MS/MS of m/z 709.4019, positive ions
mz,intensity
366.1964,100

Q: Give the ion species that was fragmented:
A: [2M+Na]+
Q: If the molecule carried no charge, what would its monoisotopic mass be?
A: 343.2060
Q: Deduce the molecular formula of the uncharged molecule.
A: C20H26FN3O
Q: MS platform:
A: Bruker timsTOF Pro 2
Q: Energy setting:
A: 60 eV
Q: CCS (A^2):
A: 263.8
